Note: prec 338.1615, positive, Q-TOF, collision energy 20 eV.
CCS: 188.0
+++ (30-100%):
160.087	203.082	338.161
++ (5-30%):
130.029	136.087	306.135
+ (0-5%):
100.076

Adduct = [M+H]+
Neutral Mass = 337.1539
Fragments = 306.135 C17H16N5O+; 203.082 C11H11N2O2+; 160.087 C9H10N3+
Formula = C18H19N5O2
Smiles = C1(c2n[nH]c(C3CC(OC)CN3C(=O)c3ccc(C#N)cc3)n2)CC1
